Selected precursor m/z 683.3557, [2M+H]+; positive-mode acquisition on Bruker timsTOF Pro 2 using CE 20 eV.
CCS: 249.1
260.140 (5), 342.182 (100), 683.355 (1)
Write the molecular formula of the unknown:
C19H23N3O3
Identify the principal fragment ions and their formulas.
342.182 C19H24N3O3+; 260.140 C14H18N3O2+
Suggested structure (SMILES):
CN(C(=O)NCc1cccc(C(=O)NCc2ccco2)c1)C1CCC1
